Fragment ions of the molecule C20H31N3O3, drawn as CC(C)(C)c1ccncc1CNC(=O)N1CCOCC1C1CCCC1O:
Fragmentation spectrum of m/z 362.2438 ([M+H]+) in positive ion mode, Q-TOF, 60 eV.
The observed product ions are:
#m/z (Th), relative abundance
133.077, 100.0
191.118, 96.0
132.081, 62.1
86.061, 61.2
107.074, 43.6
119.061, 33.6
148.109, 32.5
154.123, 27.1
106.066, 23.1
133.089, 21.9
176.095, 18.0
72.045, 14.6
77.039, 10.3
79.055, 8.9
93.071, 8.0
120.081, 5.6
91.055, 5.2
Collision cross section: 193.7
